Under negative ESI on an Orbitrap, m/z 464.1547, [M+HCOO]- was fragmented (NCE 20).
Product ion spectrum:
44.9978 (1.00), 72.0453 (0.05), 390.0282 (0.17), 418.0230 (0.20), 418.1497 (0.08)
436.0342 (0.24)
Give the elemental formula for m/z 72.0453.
C3H6NO-
List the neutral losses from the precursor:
CH2O2 (formic acid from the adduct) to 418.1497
Which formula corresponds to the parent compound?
C20H20F3N5O2
Count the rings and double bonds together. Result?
12
Structure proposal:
CC(NCc1nc2ccc(Oc3cc(F)c(F)c(F)c3)nc2n1C1CCC1)C(N)=O
